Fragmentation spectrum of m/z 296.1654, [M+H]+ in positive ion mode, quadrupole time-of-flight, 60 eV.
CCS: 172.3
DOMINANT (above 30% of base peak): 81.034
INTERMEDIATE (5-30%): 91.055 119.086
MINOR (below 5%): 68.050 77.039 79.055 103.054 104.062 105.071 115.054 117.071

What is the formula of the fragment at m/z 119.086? C9H11+. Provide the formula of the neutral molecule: C19H21NO2. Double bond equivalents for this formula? 10. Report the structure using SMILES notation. c1coc(CN(CC#C)C(=O)CCc2ccc(CC)cc2)c1. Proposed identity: 3-(4-ethylphenyl)-N-[(furan-2-yl)methyl]-N-(prop-2-yn-1-yl)propanamide.
